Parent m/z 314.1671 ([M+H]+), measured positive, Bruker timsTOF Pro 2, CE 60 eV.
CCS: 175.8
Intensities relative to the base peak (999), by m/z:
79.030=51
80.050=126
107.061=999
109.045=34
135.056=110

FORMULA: C18H20FN3O
SMILES: O=C(CCc1ccncn1)N1CCCCC1c1ccc(F)cc1
